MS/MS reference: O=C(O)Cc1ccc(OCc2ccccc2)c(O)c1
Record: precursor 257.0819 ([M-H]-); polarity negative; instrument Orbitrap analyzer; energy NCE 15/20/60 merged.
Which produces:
picco 93.0338: 5 <C6H5O-> | picco 94.0417: 8 <C6H6O-> | picco 109.0288: 3 <C6H5O2-> | picco 121.0285: 4 <C7H5O2-> | picco 122.0365: 46 <C7H6O2-> | picco 213.0909: 100 <C14H13O2->
